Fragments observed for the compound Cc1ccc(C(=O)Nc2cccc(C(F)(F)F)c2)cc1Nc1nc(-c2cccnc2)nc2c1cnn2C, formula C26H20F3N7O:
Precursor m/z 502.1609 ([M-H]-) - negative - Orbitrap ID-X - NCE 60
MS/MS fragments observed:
[65.0142, 0.07]|[131.0614, 0.06]|[155.0614, 0.13]|[160.0379, 1.00]|[186.0170, 0.06]|[225.0895, 0.32]|[274.1097, 0.08]|[286.1097, 0.04]|[298.0862, 0.07]|[314.1049, 0.08]|[315.1361, 0.08]|[318.0862, 0.07]|[341.1160, 0.18]|[342.0839, 0.04]|[459.1195, 0.04]
